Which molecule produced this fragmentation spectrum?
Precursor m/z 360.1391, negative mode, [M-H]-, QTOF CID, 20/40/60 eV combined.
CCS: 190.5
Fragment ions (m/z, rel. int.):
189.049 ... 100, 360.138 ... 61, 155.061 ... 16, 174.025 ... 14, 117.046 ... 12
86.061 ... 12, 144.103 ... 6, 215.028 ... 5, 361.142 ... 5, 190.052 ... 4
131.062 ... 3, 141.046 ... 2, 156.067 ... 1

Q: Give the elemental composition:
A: C18H23N3O3S
Q: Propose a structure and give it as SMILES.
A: C(N(C)C(=O)Nc1cccnc1-c1csc(C)c1)C1(O)CCOCC1
Q: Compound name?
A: 3-[(4-hydroxyoxan-4-yl)methyl]-3-methyl-1-[2-(5-methylthiophen-3-yl)pyridin-3-yl]urea
